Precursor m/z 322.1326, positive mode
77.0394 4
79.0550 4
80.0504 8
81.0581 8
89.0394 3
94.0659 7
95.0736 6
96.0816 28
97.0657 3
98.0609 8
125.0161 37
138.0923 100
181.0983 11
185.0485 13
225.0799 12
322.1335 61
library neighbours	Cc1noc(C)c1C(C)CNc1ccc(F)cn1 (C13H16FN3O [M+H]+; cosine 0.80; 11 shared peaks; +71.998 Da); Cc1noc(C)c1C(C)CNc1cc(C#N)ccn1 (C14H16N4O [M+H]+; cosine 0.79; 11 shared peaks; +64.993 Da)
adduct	[M+H]+
neutral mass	321.1244
candidate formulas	C16H20ClN3O2 (+2.9 ppm), C11H21Cl2N7 (+5.5 ppm), C17H15N5O2 (+8.6 ppm); 45 CHNOPSFCl formulas within 10 ppm
formula	C16H20ClN3O2
fragments	138.0923 C8H12NO+, 125.0161 C7H6Cl+, 96.0816 C6H10N+
rdbe	8
groups	urea; benzene ring; aryl chloride
smiles	C(C)C(NC(=O)NCc1cccc(Cl)c1)c1c(C)noc1C
instrument	Bruker timsTOF Pro 2
collision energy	stepped 20/40/60 eV
ccs	169.6
